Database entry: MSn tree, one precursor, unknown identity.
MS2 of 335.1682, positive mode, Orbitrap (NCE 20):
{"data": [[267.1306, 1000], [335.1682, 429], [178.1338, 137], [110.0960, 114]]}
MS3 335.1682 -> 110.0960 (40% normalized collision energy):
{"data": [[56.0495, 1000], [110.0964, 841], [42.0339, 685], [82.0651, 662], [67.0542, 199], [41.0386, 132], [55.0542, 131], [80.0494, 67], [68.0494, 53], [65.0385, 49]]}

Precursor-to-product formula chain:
C17H21F2N4O+ -(C10H9F2N3O)-> C7H12N+
1. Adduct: [M+H]+
2. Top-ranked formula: C17H20F2N4O
3. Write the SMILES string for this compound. CC(C(=O)Nc1ccc(F)c(F)c1)N1CCCC(n2cccn2)C1
